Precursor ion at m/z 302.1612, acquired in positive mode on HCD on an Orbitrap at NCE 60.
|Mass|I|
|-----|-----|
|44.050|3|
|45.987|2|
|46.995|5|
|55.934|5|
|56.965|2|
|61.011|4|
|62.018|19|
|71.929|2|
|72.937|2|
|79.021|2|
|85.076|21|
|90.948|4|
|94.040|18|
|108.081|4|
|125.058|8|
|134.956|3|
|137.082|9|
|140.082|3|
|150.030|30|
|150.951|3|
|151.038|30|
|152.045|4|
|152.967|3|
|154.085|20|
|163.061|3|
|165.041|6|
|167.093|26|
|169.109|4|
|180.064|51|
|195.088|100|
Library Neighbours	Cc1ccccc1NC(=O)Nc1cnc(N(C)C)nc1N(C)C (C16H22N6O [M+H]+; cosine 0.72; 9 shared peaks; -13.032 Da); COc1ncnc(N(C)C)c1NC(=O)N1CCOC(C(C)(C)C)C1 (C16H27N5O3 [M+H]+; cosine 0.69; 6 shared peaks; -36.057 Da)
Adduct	[M+H]+
Formula	C15H19N5O2
Fragments	195.088 C8H11N4O2+; 180.064 C7H8N4O2+; 167.093 C7H11N4O+; 151.038 C6H5N3O2+; 150.030 C6H4N3O2+
Smiles	COc1ncc(NC(=O)Nc2cccc(C)c2)c(N(C)C)n1
